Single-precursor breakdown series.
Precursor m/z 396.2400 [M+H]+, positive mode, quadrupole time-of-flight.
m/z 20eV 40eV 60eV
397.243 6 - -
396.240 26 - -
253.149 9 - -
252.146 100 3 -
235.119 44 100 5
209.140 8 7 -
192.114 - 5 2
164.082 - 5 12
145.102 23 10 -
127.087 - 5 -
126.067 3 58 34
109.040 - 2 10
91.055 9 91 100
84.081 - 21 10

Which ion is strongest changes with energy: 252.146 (C11H18N5O2+) at the low end, 91.055 (C7H7+) at the high end.
Major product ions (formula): 252.146 C11H18N5O2+; 235.119 C11H15N4O2+; 164.082 C8H10N3O+; 145.102 C11H13+; 126.067 C5H8N3O+; 109.040 C5H5N2O+; 91.055 C7H7+; 84.081 C5H10N+
Formula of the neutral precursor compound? C22H29N5O2
Which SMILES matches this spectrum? COc1ccnc(NC2CCN(C(=O)NC(c3ccccc3)C3CCC3)CC2)n1
